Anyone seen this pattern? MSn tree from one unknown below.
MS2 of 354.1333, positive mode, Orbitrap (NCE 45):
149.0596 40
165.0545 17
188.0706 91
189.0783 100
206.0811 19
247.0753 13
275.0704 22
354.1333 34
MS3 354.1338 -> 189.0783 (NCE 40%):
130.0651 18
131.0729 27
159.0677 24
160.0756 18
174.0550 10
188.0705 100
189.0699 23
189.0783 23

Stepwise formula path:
C20H20NO5+ -(C9H9O3)-> C11H11NO2+
1. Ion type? [M]+
2. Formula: C20H20NO5+
3. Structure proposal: O1COc2c1ccc1c2C[N+]2(C)CCc3cc4c(cc3C2(O)C1)OCO4
4. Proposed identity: Hydroprotopine
